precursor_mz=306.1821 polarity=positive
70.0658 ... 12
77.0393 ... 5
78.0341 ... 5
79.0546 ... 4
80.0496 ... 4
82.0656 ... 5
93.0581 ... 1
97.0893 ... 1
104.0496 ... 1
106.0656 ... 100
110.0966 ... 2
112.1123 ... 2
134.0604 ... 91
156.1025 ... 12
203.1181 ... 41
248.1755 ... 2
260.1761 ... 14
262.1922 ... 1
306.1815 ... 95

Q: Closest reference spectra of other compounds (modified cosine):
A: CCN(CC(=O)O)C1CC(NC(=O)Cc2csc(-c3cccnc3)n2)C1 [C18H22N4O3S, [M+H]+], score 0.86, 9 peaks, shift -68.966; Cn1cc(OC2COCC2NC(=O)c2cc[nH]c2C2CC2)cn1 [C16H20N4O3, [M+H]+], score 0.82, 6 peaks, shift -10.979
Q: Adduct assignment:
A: [M+H]+
Q: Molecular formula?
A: C16H23N3O3
Q: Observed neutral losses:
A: CH2O2 (formic acid (or H2O + CO)) to 260.1761
Q: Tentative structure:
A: CCN(CC(=O)O)C1CC(NC(=O)CCc2ccncc2)C1
Q: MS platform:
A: Bruker timsTOF Pro 2
Q: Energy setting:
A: stepped 20/40/60 eV
Q: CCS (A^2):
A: 166.1
